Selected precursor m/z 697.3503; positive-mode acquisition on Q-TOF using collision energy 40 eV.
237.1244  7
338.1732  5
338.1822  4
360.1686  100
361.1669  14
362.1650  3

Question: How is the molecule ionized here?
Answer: [2M+Na]+
Question: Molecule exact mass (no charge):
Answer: 337.1790
Question: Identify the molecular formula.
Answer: C20H23N3O2
Question: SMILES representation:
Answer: Cc1c(C(=O)NC2CCCC(C(N)=O)C2)cccc1-c1ccccn1
